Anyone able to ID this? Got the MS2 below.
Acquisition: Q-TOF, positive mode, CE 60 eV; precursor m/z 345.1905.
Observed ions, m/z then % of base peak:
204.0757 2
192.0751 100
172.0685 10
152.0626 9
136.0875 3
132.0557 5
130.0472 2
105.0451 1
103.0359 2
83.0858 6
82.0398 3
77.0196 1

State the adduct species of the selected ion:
[M+H]+
Ion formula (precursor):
C16H24F3N4O+
Fragment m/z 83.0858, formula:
C6H11+
How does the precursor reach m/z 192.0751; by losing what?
C9H15NO
What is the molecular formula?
C16H23F3N4O
Assigned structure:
CN(Cc1nnc2n1CC(C(F)(F)F)CC2)C(=O)C(C)(C)C1CC1
